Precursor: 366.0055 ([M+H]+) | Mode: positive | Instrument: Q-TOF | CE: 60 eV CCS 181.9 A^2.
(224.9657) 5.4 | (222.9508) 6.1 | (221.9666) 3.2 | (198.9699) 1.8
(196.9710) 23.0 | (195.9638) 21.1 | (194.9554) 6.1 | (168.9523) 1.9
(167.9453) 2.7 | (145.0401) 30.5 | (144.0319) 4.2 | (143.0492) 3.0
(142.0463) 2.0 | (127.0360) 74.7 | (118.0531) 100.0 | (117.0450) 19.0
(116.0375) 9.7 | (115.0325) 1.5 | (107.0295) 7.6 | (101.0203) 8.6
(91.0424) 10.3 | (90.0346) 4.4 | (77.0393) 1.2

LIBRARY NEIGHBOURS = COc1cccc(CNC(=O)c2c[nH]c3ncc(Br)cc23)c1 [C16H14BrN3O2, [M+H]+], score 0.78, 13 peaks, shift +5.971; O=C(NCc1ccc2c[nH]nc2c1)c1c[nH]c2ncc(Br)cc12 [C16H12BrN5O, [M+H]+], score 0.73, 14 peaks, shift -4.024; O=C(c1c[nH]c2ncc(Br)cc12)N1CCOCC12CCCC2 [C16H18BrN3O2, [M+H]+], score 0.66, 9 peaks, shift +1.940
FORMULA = C15H10BrF2N3O
GROUPS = amide, benzene ring, pyridine, aryl fluoride, aryl bromide
SMILES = c1[nH]c2ncc(Br)cc2c1C(=O)NCc1cc(F)ccc1F
